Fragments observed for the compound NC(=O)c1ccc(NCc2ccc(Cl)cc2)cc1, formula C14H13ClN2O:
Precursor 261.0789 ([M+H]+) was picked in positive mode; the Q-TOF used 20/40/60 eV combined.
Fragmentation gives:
short: 218.0735 [C13H13ClN+]. medium: 89.0389 [C7H5+],90.0463 [C7H6+],98.9998,106.0654 [C7H8N+],261.0797 [C14H14ClN2O+]. tall: 125.0158 [C7H6Cl+],244.0531 [C14H11ClNO+].
